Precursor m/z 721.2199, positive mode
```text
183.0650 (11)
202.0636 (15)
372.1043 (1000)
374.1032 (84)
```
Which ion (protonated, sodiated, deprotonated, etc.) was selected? [2M+Na]+
Molecular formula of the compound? C18H20FNO3S
Propose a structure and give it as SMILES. Cc1cccc(CS(=O)(=O)CCC(=O)Nc2cc(C)ccc2F)c1
MS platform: Bruker timsTOF Pro 2
Collision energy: stepped 20/40/60 eV
CCS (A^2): 258.6
